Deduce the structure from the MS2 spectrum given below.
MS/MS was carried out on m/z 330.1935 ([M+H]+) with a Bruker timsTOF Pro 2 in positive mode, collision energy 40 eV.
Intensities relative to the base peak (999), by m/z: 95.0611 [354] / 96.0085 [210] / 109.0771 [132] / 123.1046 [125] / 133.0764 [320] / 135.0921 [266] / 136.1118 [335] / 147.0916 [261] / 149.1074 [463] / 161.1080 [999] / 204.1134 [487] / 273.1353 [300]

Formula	C17H23N5O2
Smiles	Cn1nccc1C1C(CNC(=O)c2ccon2)CCCN1C1CC1
